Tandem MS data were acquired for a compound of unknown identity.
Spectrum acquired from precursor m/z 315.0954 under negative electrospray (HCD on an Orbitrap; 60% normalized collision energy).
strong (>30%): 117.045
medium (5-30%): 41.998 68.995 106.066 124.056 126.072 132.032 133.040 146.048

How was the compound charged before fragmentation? [M-H]-. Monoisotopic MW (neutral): 316.1035. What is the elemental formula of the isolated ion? C14H14F3N2O3-. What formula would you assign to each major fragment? 146.048 C8H6N2O-; 133.040 C7H5N2O-; 132.032 C7H4N2O-; 126.072 C7H9FN-; 117.045 C7H5N2-; 106.066 C7H8N-; 68.995 CF3-; 41.998 CNO-. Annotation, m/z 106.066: C7H8N-. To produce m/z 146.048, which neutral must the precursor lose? C6H8F3O2. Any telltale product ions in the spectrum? 41.998 = cyanate. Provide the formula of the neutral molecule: C14H15F3N2O3. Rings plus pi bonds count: 7. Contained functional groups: carboxylic acid; amide; pyridine; pyrrolidine; trifluoromethyl. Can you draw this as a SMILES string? CC1(C)C(C(F)(F)F)CCN1C(=O)c1ccnc(C(=O)O)c1.
